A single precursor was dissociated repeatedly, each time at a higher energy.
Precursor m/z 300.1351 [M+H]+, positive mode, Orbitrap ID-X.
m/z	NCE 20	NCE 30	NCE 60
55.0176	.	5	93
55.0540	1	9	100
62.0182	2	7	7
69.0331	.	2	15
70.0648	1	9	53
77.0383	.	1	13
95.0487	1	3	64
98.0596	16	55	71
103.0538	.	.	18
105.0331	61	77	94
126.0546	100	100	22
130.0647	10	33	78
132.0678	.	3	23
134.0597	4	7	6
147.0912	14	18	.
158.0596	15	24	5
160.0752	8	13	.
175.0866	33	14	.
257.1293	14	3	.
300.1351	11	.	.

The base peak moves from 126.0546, C6H8NO2+, at the lowest energy to 55.0540, C4H7+, at the highest.
{"fragments": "257.1293 C15H17N2O2+; 175.0866 C10H11N2O+; 160.0752 C10H10NO+; 158.0596 C10H8NO+; 147.0912 C9H11N2+; 132.0678 C8H8N2+; 130.0647 C9H8N+; 126.0546 C6H8NO2+", "formula": "C16H17N3O3", "smiles": "Cc1noc(-c2ccccc2)c1NC(=O)C1CCNC(=O)C1"}
